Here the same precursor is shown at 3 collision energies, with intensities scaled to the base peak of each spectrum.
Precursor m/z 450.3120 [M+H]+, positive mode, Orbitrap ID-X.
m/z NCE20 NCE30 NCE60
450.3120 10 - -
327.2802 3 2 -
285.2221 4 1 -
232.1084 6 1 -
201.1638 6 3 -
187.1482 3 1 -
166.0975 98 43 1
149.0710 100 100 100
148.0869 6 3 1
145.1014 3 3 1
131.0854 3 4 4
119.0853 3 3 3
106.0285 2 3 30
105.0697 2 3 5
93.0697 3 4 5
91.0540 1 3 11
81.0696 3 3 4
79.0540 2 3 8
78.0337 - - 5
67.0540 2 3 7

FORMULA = C28H39N3O2
NAME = Nicodicosapent
SMILES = CCC=CCC=CCC=CCC=CCC=CCCCC(=O)NCCNC(=O)c1cccnc1
